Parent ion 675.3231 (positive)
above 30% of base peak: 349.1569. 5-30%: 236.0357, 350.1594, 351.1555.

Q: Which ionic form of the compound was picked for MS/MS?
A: [2M+Na]+
Q: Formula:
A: C16H26N2O3S
Q: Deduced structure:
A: CC1CC(C)CN(S(=O)(=O)NCC(O)Cc2ccccc2)C1
Q: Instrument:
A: Bruker timsTOF Pro 2
Q: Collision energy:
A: 40 eV
Q: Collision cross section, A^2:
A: 259.0
